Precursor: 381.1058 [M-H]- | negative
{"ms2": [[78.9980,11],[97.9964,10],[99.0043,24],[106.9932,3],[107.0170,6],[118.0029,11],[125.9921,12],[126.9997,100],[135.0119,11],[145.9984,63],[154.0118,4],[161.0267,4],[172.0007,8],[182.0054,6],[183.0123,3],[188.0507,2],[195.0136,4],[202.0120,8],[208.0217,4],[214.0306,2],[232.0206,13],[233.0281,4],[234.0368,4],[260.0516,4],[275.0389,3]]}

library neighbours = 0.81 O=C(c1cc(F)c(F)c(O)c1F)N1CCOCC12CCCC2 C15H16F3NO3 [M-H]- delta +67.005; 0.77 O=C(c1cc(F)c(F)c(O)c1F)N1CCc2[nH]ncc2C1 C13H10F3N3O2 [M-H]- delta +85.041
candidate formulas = C13H26ClF3N2OS2 (+0.9 ppm), C18H17F3N2O4 (-2.5 ppm), C9H22F3N6O3PS (-8.6 ppm), C17H20F2N4S2 (+8.7 ppm); 150 CHNOPSFCl formulas within 10 ppm
formula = C18H17F3N2O4
fragments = 145.9984 C6HF3O-, 126.9997 C6HF2O-, 118.0029 C5HF3-, 99.0043 C5HF2-, 97.9964 C5F2-
groups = amide; phenol; benzene ring; pyrrolidine; furan; aryl fluoride
smiles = CC(=O)NCc1ccc(C2CCCN2C(=O)c2cc(F)c(F)c(O)c2F)o1
instrument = Bruker timsTOF Pro 2
collision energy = 60 eV
ccs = 190.4
